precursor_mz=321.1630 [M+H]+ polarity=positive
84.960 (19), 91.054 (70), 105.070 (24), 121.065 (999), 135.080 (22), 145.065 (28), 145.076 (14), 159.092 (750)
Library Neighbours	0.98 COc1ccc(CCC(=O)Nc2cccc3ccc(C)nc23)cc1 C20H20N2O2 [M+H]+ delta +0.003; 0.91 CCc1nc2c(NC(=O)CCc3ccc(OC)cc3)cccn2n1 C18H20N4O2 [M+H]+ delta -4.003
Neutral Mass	320.1558
Formula	C17H24N2O2S
Instrument	Orbitrap ID-X
Collision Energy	NCE 60%
